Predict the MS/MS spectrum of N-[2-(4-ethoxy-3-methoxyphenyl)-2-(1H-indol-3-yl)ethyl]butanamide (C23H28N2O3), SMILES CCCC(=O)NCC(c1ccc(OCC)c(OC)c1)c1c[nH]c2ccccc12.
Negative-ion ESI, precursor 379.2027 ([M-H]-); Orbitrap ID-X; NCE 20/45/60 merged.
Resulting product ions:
235.0625 100
250.0860 91
379.2000 63
86.0603 27
236.0704 26
207.0679 15
41.9979 9
